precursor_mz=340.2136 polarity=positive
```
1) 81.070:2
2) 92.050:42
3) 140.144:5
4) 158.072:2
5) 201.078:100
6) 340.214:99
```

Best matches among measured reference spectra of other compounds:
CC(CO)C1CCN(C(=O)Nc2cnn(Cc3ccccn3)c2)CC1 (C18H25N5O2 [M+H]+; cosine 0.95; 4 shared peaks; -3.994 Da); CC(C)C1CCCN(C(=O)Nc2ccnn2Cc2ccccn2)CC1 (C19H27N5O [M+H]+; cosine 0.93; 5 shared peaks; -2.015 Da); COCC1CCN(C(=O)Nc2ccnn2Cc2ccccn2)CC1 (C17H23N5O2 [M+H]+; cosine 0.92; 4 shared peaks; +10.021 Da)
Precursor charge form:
[M+H]+
Composition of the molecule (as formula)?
C19H25N5O
Assign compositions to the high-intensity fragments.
201.078 C10H9N4O+, 140.144 C9H18N+, 92.050 C6H6N+
Chemical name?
9-methyl-N-{1-[(pyridin-2-yl)methyl]-1H-pyrazol-4-yl}-6-azaspiro[3.5]nonane-6-carboxamide
SMILES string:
CC1CCN(C(=O)Nc2cnn(Cc3ccccn3)c2)CC12CCC2
Instrument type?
Bruker timsTOF Pro 2
Which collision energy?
20/40/60 eV combined
Collision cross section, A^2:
186.9
